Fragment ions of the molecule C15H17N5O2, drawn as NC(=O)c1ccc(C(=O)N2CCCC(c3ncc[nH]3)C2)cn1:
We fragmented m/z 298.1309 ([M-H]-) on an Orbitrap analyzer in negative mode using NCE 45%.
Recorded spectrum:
strong (>30%): 41.9981 121.0402
medium (5-30%): 108.0450 119.0609 133.0402 135.0558 148.0875 176.0823
